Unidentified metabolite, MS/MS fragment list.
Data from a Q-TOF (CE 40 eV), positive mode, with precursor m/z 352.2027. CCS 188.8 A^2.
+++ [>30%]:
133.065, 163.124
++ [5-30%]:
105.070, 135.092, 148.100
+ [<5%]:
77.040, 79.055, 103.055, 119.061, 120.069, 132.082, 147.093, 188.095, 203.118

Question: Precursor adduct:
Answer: [M+H]+
Question: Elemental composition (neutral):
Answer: C21H25N3O2
Question: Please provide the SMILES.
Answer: Cc1cc(C)cc(C(=O)NCC(=O)N2CCCN(C)c3ccccc32)c1
